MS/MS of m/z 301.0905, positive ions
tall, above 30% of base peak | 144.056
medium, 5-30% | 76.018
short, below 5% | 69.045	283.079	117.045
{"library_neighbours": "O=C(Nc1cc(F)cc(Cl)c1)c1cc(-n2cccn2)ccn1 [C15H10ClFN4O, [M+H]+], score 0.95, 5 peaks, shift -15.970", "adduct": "[M+H]+", "candidate_formulas": "C9H18ClFN4O2S (+3.1 ppm), C15H10F2N4O (+3.2 ppm), C9H12N6O6 (+4.6 ppm); 49 CHNOPSFCl formulas within 10 ppm", "formula": "C15H10F2N4O", "smiles": "O=C(Nc1ccc(F)cc1F)c1cc(-n2cccn2)ccn1", "instrument": "Bruker timsTOF Pro 2", "collision_energy": "40 eV", "ccs": "165.9"}
